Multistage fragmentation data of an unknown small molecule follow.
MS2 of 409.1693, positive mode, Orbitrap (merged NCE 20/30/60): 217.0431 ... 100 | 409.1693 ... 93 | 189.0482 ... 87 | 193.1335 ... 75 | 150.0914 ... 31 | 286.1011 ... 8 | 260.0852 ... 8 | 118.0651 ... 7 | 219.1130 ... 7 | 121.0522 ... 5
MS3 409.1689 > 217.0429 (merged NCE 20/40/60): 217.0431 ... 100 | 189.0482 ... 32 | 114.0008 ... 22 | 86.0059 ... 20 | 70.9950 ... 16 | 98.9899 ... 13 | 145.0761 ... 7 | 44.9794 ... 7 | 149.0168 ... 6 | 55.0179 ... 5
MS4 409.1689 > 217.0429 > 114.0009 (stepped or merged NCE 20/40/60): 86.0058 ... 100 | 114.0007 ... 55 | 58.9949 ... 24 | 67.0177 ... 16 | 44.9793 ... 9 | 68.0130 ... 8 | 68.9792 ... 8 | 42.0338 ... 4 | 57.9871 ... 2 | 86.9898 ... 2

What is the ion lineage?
C22H25N4O2S+ -(C11H16N2O)-> C11H9N2OS+
Question: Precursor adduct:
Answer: [M+H]+
Question: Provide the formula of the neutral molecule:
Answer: C22H24N4O2S
Question: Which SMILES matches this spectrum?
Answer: COc1ccccc1N1CCN(C(=O)Cc2csc(Nc3ccccc3)n2)CC1
